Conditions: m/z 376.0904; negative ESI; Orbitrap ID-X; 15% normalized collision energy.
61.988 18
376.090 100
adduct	[M+Cl]-
formula	C18H19N3O2S
rdbe	11
